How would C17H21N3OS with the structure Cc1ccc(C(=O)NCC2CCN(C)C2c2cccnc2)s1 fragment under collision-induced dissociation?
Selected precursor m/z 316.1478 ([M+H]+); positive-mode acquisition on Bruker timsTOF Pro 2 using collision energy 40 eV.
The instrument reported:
125.006	100	C6H5OS+
96.081	33	C6H10N+
120.081	28	C8H10N+
132.081	12	C9H10N+
163.124	7	C10H15N2+
80.049	6	C5H6N+
144.081	5	C10H10N+
130.066	4	C9H8N+
117.058	3	C8H7N+
175.123	3	C11H15N2+
118.065	3	C8H8N+
